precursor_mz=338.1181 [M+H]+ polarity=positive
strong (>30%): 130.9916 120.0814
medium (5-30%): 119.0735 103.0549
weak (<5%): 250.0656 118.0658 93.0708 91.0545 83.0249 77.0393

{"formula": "C15H19N3O4S", "precursor_ion": "C15H20N3O4S+", "fragments": "130.9916 C3H3N2O2S+; 120.0814 C8H10N+; 103.0549 C8H7+", "smiles": "n1cc(S(=O)(=O)NC(Cc2ccccc2)C(=O)O)cn1C(C)C", "instrument": "Bruker timsTOF Pro 2", "collision_energy": "40 eV", "ccs": "179.8"}
